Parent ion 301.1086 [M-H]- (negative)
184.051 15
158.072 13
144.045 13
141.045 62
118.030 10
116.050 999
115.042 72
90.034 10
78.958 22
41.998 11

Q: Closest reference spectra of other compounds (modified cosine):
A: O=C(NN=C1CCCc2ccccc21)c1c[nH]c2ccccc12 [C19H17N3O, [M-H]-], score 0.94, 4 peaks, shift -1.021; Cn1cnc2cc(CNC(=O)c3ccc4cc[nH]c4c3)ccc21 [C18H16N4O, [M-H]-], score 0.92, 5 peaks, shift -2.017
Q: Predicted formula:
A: C18H14N4O
Q: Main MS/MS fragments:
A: 141.045 C9H5N2-; 116.050 C8H6N-; 115.042 C8H5N-
Q: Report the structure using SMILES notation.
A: O=C(Nc1cn[nH]c1-c1ccccc1)c1ccc2[nH]ccc2c1
Q: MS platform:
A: Orbitrap ID-X
Q: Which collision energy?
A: NCE 60%
